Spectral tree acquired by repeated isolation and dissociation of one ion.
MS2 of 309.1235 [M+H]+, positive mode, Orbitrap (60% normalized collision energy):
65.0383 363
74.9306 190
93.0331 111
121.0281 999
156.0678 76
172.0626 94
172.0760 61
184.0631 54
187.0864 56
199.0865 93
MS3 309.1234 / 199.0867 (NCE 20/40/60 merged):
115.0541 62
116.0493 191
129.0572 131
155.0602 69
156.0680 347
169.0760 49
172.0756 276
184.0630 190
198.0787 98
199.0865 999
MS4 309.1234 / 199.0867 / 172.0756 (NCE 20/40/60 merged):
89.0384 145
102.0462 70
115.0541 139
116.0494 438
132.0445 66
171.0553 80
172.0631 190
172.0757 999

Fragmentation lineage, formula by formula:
C18H17N2O3+, minus C6H6O2 gives C12H11N2O+, minus CHN gives C11H10NO+
Which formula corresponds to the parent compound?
C18H16N2O3
Structure, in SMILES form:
COc1ccc(-n2ncc3c2CC(c2ccco2)CC3=O)cc1
